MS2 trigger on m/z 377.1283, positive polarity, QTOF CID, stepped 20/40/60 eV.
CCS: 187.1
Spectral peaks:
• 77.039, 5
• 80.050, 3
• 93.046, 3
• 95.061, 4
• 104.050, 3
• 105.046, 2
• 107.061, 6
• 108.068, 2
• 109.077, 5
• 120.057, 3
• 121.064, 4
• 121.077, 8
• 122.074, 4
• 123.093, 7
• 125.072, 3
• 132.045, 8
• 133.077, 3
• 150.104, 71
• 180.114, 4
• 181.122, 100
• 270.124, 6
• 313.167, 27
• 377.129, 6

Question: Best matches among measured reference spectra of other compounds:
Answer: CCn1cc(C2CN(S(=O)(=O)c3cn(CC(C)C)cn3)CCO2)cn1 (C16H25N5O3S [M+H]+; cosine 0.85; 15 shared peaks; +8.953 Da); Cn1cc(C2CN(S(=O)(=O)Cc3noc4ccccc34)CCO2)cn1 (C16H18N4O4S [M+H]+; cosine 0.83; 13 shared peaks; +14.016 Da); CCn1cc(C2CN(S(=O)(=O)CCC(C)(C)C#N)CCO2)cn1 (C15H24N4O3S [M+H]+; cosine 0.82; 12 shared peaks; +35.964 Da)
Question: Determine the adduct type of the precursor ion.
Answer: [M+H]+
Question: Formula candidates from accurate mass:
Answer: C17H20N4O4S (+1.3 ppm), C12H24O13 (-1.8 ppm), C10H25N4O7PS (+7.6 ppm); 126 CHNOPSFCl formulas within 10 ppm
Question: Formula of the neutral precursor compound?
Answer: C17H20N4O4S
Question: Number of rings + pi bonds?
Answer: 10
Question: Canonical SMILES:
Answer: CCn1cc(C2CN(S(=O)(=O)Cc3noc4ccccc34)CCO2)cn1
